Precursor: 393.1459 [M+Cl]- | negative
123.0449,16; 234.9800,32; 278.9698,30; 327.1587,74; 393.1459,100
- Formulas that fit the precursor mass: C10H28ClN8O2P (+1.0 ppm), C11H24F2N6O5 (-3.1 ppm), C17H22N6O3 (+3.2 ppm), C9H27ClN10OS (-3.8 ppm), C21H26O5 (-4.3 ppm); 30 CHNOPSFCl formulas within 5 ppm
- Which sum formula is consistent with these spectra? C21H26O5
- Fragmentation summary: 327.1587 C20H23O4-, 123.0449 C7H7O2-
- Connectivity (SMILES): CC12C=CC(=O)C=C1CCC1C2C(=O)CC2(C)C1CCC2(O)C(=O)CO
- Name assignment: prednisone
- MS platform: Orbitrap ID-X
- Which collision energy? merged NCE 20/30/60
